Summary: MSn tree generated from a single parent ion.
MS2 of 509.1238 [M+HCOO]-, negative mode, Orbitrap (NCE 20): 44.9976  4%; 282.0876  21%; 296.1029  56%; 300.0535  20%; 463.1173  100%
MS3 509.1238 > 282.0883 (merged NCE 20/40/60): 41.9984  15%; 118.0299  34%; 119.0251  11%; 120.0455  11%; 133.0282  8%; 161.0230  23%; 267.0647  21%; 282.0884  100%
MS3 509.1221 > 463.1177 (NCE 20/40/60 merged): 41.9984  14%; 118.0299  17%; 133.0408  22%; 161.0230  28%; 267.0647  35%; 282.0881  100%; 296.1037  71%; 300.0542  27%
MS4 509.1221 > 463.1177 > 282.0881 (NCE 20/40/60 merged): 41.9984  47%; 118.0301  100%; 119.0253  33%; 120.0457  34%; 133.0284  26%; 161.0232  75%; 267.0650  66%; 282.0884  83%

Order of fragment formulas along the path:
C25H22ClN4O6- -(C10H10ClNO3)-> C15H12N3O3-
C25H22ClN4O6- -(CH2O2)-> C24H20ClN4O4- -(C9H8ClNO)-> C15H12N3O3-
Empirical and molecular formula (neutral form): C24H21ClN4O4. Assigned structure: COc1ccc(Cn2c(=O)c3ncccc3n(CC(=O)NCc3ccccc3Cl)c2=O)cc1.
